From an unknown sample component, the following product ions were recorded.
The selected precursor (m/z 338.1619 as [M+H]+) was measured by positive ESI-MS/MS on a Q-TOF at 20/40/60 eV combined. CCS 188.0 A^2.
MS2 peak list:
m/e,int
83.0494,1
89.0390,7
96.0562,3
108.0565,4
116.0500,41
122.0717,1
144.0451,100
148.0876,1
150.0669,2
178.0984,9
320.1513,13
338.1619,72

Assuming [M+H]+, subtracting the adduct gives 338.1619 - 1.0073 = 337.1546 Da for the neutral.
My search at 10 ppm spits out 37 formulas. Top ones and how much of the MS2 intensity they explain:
C15H20FN5O3 -1.2 ppm, 100%
C18H19N5O2 +2.2 ppm, 100%
C16H24N3O3P -2.7 ppm, 100%
C17H24ClN3O2 -3.2 ppm, 100%
C17H23NO6 +6.2 ppm, 100%
Coverage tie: C18H19N5O2 and C17H23NO6. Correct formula C18H19N5O2, mass error +2.2 ppm, RDBE 12.
Fragment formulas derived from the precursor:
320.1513 C18H18N5O+, loss of water (H2O)
178.0984 C9H12N3O+, loss of C9H8N2O
144.0451 C9H6NO+, loss of C9H14N4O
116.0500 C8H6N+, loss of C10H14N4O2
108.0565 C5H6N3+, loss of C13H14N2O2
96.0562 C4H6N3+, loss of C14H14N2O2
Verdict: n1ccc(NC2COCCC2NC(=O)c2cc3ccccn3c2)nc1 (formula C18H19N5O2).
